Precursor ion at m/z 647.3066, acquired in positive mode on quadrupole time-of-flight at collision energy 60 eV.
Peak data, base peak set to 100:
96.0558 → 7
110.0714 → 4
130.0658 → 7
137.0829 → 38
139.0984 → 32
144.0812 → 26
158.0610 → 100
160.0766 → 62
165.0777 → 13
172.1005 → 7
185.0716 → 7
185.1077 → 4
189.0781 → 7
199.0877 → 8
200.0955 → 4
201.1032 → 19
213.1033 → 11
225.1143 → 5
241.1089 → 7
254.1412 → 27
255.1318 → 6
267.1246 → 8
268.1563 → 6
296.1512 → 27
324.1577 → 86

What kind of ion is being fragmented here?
[2M+H]+
Give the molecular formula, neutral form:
C16H17N7O
Peak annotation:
324.1577 C16H18N7O+; 241.1089 C13H13N4O+; 225.1143 C13H13N4+; 165.0777 C7H9N4O+; 139.0984 C6H11N4+; 137.0829 C6H9N4+; 110.0714 C5H8N3+; 96.0558 C4H6N3+
List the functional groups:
amide; benzene ring
Deduced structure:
Cc1ccc(-n2cc(C(=O)N3CCn4c(C)nnc4C3)nn2)cc1
